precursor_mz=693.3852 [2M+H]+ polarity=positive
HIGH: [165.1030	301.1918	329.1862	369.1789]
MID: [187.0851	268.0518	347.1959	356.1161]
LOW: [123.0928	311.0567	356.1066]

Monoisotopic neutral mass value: 346.1893
Assigned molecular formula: C19H26N2O4
Assigned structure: CC(=O)Nc1cc(NC(=O)CC2(C(=O)O)CCCCCC2)ccc1C
Instrument: Bruker timsTOF Pro 2
Which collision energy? 40 eV
CCS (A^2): 259.9
